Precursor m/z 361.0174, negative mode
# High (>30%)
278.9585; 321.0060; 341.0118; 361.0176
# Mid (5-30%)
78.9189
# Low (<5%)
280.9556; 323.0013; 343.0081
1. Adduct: [M-H]-
2. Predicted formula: C14H14BrF3N2O
3. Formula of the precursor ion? C14H13BrF3N2O-
4. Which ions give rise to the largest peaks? 341.0118 C14H12BrF2N2O-, 321.0060 C14H11BrFN2O-, 278.9585 C11H5BrFN2O-, 78.9189 Br-
5. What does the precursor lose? FH (hydrogen fluoride) to 341.0118
6. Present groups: amide; benzene ring; indole; aryl fluoride; aryl bromide
7. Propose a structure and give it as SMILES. CCCN(CC(F)F)C(=O)c1cc2c(F)cc(Br)cc2[nH]1
8. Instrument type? Bruker timsTOF Pro 2
9. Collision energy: 20 eV
10. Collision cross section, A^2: 168.4
